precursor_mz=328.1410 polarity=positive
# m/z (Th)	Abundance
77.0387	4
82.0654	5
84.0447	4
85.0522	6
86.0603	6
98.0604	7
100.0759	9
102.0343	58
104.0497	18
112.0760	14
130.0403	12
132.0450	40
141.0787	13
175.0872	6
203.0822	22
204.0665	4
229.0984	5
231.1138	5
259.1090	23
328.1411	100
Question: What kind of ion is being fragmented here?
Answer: [M+H]+
Question: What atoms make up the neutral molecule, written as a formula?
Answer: C16H17N5O3
Question: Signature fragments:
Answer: 100.0759 = methylene-morpholinium
Question: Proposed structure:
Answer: N#Cc1ccc(OCC(=O)N2CCOC(Cn3ccnn3)C2)cc1
Question: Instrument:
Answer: Bruker timsTOF Pro 2
Question: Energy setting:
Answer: stepped 20/40/60 eV
Question: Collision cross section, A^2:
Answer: 167.9
